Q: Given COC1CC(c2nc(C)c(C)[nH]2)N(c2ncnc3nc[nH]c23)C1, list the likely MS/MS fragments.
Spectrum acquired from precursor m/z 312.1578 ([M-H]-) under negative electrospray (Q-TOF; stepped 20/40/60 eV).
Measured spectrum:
* 134.048 -> 1000 C5H4N5-;
* 280.132 -> 544 C14H14N7-;
* 312.159 -> 352 C15H18N7O-;
* 184.063 -> 307 C9H6N5-;
* 107.037 -> 150;
* 216.089 -> 95 C10H10N5O-;
* 133.039 -> 70;
* 117.021 -> 65 C5HN4-;
* 92.025 -> 59;
* 132.032 -> 43 C5H2N5-;
* 144.032 -> 26 C6H2N5-
